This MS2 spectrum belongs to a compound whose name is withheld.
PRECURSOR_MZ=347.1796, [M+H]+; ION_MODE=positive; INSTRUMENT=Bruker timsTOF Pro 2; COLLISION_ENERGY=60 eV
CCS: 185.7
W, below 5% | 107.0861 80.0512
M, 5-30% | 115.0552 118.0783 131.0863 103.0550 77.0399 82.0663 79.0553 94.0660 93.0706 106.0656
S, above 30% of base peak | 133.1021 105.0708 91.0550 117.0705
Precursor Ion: C19H27N2O2S+
Diagnostic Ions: 77.0399 = phenyl
Formula: C19H26N2O2S
Rdbe: 8
Groups: sulfonamide, benzene ring, piperidine
Smiles: Cc1cc(C)c(C)c(S(=O)(=O)N2CCC(n3cccc3)CC2)c1C
